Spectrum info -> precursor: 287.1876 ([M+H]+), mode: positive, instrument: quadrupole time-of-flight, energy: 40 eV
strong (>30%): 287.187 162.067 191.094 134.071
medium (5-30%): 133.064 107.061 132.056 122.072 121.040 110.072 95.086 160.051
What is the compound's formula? C16H22N4O
Structural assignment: Cc1nnc2ccc(C(=O)N(C)CC3CCCCC3)cn12
